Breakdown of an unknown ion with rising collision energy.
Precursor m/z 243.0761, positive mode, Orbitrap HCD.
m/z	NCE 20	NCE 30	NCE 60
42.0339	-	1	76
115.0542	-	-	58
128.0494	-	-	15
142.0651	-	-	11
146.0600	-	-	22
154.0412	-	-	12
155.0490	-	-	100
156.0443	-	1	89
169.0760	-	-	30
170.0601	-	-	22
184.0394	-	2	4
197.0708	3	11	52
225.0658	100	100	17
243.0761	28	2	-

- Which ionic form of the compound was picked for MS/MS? [M+H]+
- Formula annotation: C13H10N2O3
- Any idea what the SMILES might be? Cn1cc(C(=O)O)c(-c2coc3ccccc23)n1
